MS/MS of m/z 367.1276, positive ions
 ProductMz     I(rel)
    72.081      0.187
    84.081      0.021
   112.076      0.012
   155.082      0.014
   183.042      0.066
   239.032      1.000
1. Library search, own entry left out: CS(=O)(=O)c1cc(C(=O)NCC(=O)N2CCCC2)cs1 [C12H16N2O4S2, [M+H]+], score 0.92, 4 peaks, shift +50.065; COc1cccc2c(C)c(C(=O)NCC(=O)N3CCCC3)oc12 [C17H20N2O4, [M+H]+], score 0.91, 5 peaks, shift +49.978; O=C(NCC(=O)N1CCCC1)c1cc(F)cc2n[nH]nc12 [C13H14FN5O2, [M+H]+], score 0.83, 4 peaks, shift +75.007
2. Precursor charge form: [M+H]+
3. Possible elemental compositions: C15H19ClN6O3 (-1.1 ppm), C18H17F3N2O3 (+3.3 ppm), C16H17ClF2N6 (+8.7 ppm); 120 CHNOPSFCl formulas within 10 ppm
4. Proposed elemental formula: C18H17F3N2O3
5. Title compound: N-[2-oxo-2-(pyrrolidin-1-yl)ethyl]-5-[3-(trifluoromethyl)phenyl]furan-2-carboxamide
6. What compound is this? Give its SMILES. O=C(NCC(=O)N1CCCC1)c1ccc(-c2cccc(C(F)(F)F)c2)o1
7. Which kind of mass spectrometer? Bruker timsTOF Pro 2
8. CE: 40 eV
9. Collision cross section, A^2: 189.6
